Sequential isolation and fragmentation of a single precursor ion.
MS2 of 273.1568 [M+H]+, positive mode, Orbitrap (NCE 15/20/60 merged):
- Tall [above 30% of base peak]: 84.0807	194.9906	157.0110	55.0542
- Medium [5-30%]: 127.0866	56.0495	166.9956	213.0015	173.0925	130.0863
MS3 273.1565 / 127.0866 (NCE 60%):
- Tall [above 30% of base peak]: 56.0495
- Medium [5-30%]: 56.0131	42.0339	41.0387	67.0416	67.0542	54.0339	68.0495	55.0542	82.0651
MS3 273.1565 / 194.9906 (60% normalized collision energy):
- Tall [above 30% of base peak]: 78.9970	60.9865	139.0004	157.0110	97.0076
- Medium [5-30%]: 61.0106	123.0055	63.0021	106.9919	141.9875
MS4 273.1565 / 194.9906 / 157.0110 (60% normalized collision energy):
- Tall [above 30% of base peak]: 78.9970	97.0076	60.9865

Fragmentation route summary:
C11H21N4O4+, minus C5H10N2O3 gives C6H11N2O+
Q: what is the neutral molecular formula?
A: C11H20N4O4
Q: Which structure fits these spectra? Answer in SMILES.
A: CC1(CCOC(=O)NCCCCC(N)C(=O)O)N=N1
